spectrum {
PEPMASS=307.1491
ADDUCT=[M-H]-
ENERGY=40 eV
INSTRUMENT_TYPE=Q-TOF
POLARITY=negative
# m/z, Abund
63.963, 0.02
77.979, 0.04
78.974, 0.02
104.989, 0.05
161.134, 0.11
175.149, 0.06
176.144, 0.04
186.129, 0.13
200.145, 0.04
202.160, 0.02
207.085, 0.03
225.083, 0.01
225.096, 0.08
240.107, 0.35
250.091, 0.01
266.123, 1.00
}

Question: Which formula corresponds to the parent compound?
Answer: C16H24N2O2S
Question: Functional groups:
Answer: nitrile, sulfonamide, benzene ring
Question: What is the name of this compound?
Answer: 4-tert-butyl-N-(1-cyanopropan-2-yl)-2,6-dimethylbenzene-1-sulfonamide
Question: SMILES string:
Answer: Cc1cc(C(C)(C)C)cc(C)c1S(=O)(=O)NC(C)CC#N
